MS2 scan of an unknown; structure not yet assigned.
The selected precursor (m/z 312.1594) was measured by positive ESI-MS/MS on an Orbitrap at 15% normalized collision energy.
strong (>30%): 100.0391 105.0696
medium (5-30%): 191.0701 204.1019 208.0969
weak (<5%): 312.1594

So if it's [M+H]+, the molecule itself is 312.1594 - 1.0073 = 311.1521 Da.
Got 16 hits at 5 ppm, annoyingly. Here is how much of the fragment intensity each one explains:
C19H21NO3 -0.1 ppm, 100%
C13H22N5O2P +3.3 ppm, 91%
C16H22FNO4 -3.7 ppm, 100%
C12H18FN7O2 +4.9 ppm, 91%
Equal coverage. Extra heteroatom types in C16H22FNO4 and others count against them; C19H21NO3 stands (-0.1 ppm, RDBE 10).
How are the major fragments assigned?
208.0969 C11H14NO3+, loss of C8H8
204.1019 C12H14NO2+, loss of C7H8O
191.0701 C11H11O3+, loss of C8H11N
105.0696 C8H9+, loss of C11H13NO3
100.0391 C4H6NO2+, loss of C15H16O
Q: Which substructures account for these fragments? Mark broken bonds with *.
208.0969 *NC(=O)CCC(=O)Oc1ccc(C)cc1
204.1019 *C(=O)CCC(=O)NC(C)c1ccccc1
191.0701 *C(=O)CCC(=O)Oc1ccc(C)cc1
105.0696 *C(C)c1ccccc1
Conclusion: 4-methylphenyl 4-oxo-4-[(1-phenylethyl)amino]butanoate, C19H21NO3, c1ccccc1C(C)NC(=O)CCC(=O)Oc1ccc(C)cc1.
WARNING: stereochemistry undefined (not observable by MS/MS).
